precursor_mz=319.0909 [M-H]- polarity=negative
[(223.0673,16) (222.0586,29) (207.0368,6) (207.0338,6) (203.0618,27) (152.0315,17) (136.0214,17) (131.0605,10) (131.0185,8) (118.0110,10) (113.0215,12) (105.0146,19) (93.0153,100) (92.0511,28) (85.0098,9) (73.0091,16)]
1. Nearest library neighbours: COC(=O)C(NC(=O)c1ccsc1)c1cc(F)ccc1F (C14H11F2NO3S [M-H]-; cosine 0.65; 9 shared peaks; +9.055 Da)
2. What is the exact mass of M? 320.0972
3. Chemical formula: C16H14F2N2O3
4. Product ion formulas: 152.0315 C8H4F2N-; 105.0146 C7H2F-; 92.0511 C6H6N-
5. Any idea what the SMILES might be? COC(=O)C(NC(=O)c1cncc(C)c1)c1ccc(F)cc1F
6. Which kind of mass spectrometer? Bruker timsTOF Pro 2
7. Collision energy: 60 eV
8. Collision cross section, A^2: 175.9
